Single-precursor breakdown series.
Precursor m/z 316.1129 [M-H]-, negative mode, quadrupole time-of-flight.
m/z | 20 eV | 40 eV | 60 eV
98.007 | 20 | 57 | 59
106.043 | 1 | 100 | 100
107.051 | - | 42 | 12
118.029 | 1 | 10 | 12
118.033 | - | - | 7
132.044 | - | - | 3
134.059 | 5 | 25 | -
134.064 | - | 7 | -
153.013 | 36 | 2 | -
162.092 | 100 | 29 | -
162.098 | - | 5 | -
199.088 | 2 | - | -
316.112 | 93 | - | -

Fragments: 162.092 C10H12NO-; 153.013 C6H5N2OS-; 134.059 C8H8NO-; 118.029 C7H4NO-; 107.051 C7H7O-; 98.007 C4H4NS-
Formula: C16H19N3O2S
Smiles: Cc1csc(CNC(=O)N(Cc2cccc(O)c2)C2CC2)n1
